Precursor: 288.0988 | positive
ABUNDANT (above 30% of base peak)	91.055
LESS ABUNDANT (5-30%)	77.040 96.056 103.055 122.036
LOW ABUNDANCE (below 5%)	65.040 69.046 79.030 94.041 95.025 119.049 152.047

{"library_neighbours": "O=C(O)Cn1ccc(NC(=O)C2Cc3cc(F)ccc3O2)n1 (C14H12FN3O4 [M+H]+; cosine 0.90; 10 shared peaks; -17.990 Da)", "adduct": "[M+H]+", "neutral_mass": "287.0906", "formula": "C14H13N3O4", "precursor_ion": "C14H14N3O4+", "fragments": "122.036 C5H4N3O+, 96.056 C4H6N3+, 91.055 C7H7+", "diagnostic_ions": "91.055 = benzyl/tropylium; 77.040 = phenyl", "smiles": "O=C(O)Cn1ccc(NC(=O)C2Cc3ccccc3O2)n1", "instrument": "Bruker timsTOF Pro 2", "collision_energy": "60 eV", "ccs": "168.9"}
